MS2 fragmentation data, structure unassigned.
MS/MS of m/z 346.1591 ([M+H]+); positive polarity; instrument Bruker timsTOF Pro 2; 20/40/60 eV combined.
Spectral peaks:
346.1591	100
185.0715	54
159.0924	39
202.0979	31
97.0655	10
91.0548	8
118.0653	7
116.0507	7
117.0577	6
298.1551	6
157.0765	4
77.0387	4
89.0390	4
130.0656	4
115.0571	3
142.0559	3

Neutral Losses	CH4S (methanethiol) to 298.1551
Formula	C18H23N3O2S
Smiles	CSC1(CNC(=O)c2cc(C)n(-c3ccccc3)n2)CCOCC1
